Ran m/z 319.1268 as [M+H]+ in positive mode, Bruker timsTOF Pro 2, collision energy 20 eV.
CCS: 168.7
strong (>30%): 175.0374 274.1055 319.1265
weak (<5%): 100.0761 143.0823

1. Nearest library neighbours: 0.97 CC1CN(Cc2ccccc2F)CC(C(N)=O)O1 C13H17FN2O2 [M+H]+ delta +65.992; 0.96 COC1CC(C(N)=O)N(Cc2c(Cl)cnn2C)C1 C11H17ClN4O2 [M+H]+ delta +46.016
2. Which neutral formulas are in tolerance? C14H17F3N2O3 (+1.2 ppm), C12H22F3O4P (-4.0 ppm), C17H16F2N2O2 (+4.8 ppm); 55 CHNOPSFCl formulas within 10 ppm
3. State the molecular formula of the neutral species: C14H17F3N2O3
4. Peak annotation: 274.1055 C13H15F3NO2+; 175.0374 C8H6F3O+
5. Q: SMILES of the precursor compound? CC1OCCN(Cc2ccc(OC(F)(F)F)cc2)C1C(N)=O
